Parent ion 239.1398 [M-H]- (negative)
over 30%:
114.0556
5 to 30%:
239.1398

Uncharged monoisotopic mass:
240.1474
Which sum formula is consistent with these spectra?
C12H20N2O3
Key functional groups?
carboxylic acid, urea, pyrrolidine
What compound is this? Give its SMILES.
O=C(O)C1CCCN1C(=O)NC1CCCCC1
Instrument:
Orbitrap ID-X
Collision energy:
NCE 15
